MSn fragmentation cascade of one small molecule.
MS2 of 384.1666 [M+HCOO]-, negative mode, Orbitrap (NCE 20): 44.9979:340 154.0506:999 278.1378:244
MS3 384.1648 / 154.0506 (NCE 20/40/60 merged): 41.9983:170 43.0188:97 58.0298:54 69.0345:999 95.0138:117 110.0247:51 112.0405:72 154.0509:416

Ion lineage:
C18H26NO8-, minus C11H18O5 gives C7H8NO3-
1. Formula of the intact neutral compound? C17H25NO6
2. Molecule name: Acetoxycycloheximide
3. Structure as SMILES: CC(=O)OC1(C)CC(C)C(=O)C(C(O)CC2CC(=O)NC(=O)C2)C1
4. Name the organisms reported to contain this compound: Streptomyces pulveraceus
